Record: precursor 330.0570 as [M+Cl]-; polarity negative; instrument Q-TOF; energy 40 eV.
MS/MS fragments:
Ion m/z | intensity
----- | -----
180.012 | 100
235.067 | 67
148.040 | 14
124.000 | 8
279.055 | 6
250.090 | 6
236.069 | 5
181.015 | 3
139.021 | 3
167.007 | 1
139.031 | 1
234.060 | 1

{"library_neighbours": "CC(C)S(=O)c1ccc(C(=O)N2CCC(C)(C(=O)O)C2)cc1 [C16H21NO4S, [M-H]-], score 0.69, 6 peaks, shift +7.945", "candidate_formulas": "C14H17NO4S (-0.8 ppm), C15H18FNS2 (+3.8 ppm), C10H16F2N3O3P (-7.2 ppm); 36 CHNOPSFCl formulas within 10 ppm", "formula": "C14H17NO4S", "fragments": "279.055 C13H13NO4S-, 250.090 C13H16NO2S-, 235.067 C12H13NO2S-, 180.012 C8H6NO2S-, 139.021 C7H7OS-", "smiles": "CC1(C(=O)O)CCN(C(=O)c2ccc(S(C)=O)cc2)C1"}
